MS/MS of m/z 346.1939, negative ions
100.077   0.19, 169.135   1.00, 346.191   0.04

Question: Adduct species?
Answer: [M-H]-
Question: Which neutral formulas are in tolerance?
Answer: C10H28F2N7O2P (+0.5 ppm), C19H26FN3O2 (+0.8 ppm), C9H27F2N9OS (-4.5 ppm); 26 CHNOPSFCl formulas within 10 ppm
Question: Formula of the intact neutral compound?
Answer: C19H26FN3O2
Question: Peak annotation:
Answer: 169.135 C9H17N2O-, 100.077 C5H10NO-
Question: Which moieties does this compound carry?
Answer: amide; urea; benzene ring; piperidine; aryl fluoride
Question: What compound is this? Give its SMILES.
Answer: CCCNC(=O)C1CCCN(C(=O)NC2CCc3cc(F)ccc32)C1
Question: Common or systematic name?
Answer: N1-(5-fluoro-2,3-dihydro-1H-inden-1-yl)-N3-propylpiperidine-1,3-dicarboxamide
Question: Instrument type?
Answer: Bruker timsTOF Pro 2
Question: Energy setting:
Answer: 20/40/60 eV combined
Question: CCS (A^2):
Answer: 183.3
